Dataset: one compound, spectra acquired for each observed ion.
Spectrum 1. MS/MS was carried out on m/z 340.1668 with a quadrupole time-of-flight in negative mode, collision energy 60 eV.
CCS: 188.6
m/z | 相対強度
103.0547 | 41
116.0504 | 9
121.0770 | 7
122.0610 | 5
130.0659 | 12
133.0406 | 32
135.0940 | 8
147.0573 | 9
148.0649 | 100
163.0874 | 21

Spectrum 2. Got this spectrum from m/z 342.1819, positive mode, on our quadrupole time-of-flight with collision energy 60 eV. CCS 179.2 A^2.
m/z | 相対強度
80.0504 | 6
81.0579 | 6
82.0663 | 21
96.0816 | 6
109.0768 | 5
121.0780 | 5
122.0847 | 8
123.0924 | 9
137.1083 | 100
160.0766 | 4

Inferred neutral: 341.1741 from 340.1668 as [M-H]-, 341.1746 from 342.1819 as [M+H]+
Which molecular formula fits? C19H23N3O3. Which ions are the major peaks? from the [M+H]+ precursor, 137.1083 C8H13N2+, 123.0924 C7H11N2+, 122.0847 C7H10N2+, 82.0663 C5H8N+, 80.0504 C5H6N+. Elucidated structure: Cc1nn(C)c(C)c1C(C)C(=O)N1CCc2cccc(C(=O)O)c2C1.
